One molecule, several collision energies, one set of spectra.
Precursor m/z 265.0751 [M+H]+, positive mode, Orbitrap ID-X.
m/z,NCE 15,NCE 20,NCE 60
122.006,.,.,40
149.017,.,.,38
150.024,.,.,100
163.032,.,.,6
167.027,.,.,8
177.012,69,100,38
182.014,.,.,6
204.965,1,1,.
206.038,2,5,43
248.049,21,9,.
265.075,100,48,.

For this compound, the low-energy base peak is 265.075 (C11H13N4O2S+) and the high-energy base peak is 150.024 (C7H6N2S+).
- Assign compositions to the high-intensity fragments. 248.049 C11H10N3O2S+, 206.038 C9H8N3OS+, 177.012 C8H5N2OS+, 150.024 C7H6N2S+, 149.017 C7H5N2S+
- Molecular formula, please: C11H12N4O2S
- Elucidated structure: NC(=O)CCNC(=O)c1ccc2nc(N)sc2c1
